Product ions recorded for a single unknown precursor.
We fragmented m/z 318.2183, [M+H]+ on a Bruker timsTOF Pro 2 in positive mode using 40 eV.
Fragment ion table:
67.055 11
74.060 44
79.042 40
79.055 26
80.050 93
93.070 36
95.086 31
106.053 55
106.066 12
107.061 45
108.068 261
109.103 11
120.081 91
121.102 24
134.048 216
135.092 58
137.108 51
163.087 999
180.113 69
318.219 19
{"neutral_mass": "317.2103", "fragments": "180.113 C9H14N3O+; 163.087 C9H11N2O+; 135.092 C8H11N2+; 134.048 C7H6N2O+; 120.081 C8H10N+; 108.068 C6H8N2+; 106.053 C6H6N2+; 80.050 C5H6N+", "formula": "C18H27N3O2", "groups": "urea, pyridine", "smiles": "CCC(NC(=O)NC1CCOC2(CCCC2)C1)c1ccncc1"}
